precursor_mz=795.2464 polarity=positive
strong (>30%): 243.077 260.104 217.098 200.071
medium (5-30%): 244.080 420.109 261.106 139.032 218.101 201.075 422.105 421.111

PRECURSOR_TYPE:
[2M+H]+
What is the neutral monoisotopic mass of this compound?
397.1193
Chemical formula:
C21H20ClN3O3
Exercise: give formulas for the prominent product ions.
217.098 C12H13N2O2+, 139.032 C8H8Cl+
Give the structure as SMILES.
C(C)(NC(=O)NCc1cccc(NC(=O)c2ccco2)c1)c1ccc(Cl)cc1
Instrument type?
Bruker timsTOF Pro 2
Energy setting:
40 eV
Collision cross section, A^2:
265.7
